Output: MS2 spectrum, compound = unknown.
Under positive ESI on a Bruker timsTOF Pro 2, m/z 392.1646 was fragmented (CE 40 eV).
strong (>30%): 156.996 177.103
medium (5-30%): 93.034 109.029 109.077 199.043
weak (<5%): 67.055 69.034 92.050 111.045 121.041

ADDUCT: [M+H]+
NEUTRAL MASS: 391.1566
PRECURSOR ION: C19H26N3O4S+
FRAGMENTS: 199.043 C9H11O3S+, 177.103 C10H13N2O+, 156.996 C6H5O3S+, 109.077 C6H9N2+, 93.034 C6H5O+
FORMULA: C19H25N3O4S
RDBE: 9
GROUPS: sulfonamide, benzene ring
SMILES: CC(C)Oc1ccc(S(=O)(=O)NC2(c3noc(C4CC4)n3)CCCC2)cc1
